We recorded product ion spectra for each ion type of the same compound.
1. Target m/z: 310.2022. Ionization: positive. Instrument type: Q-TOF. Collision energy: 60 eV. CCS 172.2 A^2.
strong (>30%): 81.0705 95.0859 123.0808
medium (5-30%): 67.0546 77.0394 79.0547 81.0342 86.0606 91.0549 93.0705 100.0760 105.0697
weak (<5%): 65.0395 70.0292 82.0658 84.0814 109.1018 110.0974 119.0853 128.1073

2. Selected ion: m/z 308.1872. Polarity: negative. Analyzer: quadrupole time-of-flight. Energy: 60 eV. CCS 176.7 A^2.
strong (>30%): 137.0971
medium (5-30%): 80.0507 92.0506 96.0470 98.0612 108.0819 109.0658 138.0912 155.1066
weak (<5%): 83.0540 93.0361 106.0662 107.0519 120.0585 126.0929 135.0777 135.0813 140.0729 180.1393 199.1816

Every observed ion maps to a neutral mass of 309.1949 from 310.2022 as [M+H]+, 309.1945 from 308.1872 as [M-H]-.
1. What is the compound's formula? C17H27NO4
2. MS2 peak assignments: from the [M+H]+ precursor, 123.0808 C8H11O+; 95.0859 C7H11+; 81.0705 C6H9+; 79.0547 C6H7+; 67.0546 C5H7+
3. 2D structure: O=C(O)CC1(CC(=O)N2CCOCC3(CC3)C2)CCCCC1
4. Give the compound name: 2-[1-(2-{5-oxa-8-azaspiro[2.6]nonan-8-yl}-2-oxoethyl)cyclohexyl]acetic acid
